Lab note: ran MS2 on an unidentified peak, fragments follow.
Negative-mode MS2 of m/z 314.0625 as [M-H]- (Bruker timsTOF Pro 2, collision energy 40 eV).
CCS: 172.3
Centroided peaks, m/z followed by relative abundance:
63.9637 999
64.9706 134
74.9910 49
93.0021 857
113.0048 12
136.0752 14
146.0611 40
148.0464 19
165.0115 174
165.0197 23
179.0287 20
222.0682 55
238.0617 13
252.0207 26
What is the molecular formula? C14H18ClNO3S. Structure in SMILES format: CC1C(NC(=O)CCc2ccccc2Cl)CCS1(=O)=O.
